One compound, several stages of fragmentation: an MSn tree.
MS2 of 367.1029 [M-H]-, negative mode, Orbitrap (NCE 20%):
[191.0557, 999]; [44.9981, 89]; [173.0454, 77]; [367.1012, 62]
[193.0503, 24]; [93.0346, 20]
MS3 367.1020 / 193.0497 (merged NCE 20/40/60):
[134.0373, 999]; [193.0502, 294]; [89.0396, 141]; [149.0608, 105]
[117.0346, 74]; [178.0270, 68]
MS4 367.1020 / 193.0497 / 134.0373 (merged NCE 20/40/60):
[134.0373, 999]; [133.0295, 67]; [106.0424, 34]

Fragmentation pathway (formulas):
C17H19O9-, minus C7H10O5 gives C10H9O4-, minus C2H3O2 gives C8H6O2-
Formula	C17H20O9
Smiles	c1(OC)cc(C=CC(=O)OC2CC(O)(C(=O)O)CC(O)C2O)ccc1O
